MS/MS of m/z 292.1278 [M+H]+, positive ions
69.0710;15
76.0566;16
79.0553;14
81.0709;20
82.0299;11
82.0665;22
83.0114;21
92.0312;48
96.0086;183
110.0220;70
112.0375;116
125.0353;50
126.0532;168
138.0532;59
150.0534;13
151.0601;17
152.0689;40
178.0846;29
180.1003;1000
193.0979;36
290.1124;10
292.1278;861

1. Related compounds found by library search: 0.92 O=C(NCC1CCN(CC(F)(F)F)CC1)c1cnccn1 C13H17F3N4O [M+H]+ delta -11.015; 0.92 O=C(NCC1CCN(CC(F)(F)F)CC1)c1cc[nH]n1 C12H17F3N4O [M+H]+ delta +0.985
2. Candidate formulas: C13H20F2NO2P (+1.9 ppm), C12H16F3N3O2 (+3.6 ppm), C14H17N3O4 (-4.7 ppm), C9H17N5O6 (+9.1 ppm); 23 CHNOPSFCl formulas within 10 ppm
3. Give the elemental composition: C12H16F3N3O2
4. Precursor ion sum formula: C12H17F3N3O2+
5. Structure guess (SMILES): O=C(NCC1CCN(CC(F)(F)F)CC1)c1ccon1
6. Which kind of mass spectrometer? Bruker timsTOF Pro 2
7. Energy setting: 20/40/60 eV combined
8. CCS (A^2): 157.1
